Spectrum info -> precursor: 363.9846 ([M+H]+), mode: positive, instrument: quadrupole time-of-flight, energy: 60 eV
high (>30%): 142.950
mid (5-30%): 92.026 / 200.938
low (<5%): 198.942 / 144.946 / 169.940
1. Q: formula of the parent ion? C12H15BrNO5S+
2. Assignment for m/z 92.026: C6H4O+
3. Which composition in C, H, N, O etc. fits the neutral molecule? C12H14BrNO5S
4. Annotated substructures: carboxylic acid, sulfonamide, benzene ring, aryl bromide
5. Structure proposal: CCOC1CN(S(=O)(=O)c2ccc(C(=O)O)c(Br)c2)C1
